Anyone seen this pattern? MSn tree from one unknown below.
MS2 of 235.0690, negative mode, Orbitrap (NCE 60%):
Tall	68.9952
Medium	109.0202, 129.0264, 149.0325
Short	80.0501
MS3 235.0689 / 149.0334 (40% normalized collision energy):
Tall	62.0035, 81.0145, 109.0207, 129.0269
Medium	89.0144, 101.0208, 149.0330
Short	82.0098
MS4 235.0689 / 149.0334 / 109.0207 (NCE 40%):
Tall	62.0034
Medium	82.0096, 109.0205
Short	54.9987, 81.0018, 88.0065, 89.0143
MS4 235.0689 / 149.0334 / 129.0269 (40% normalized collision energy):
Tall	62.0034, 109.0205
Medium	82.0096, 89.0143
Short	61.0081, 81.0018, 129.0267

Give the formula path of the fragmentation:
C9H10F3N2O2-, minus C4H6O2 gives C5H4F3N2-, minus F2H2 gives C5H2FN2-
C9H10F3N2O2-, minus C4H6O2 gives C5H4F3N2-, minus FH gives C5H3F2N2-
Give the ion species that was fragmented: [M-H]-
Which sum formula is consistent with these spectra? C9H11F3N2O2
Connectivity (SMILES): Cc1cn(C(C)(C)C(=O)O)nc1C(F)(F)F
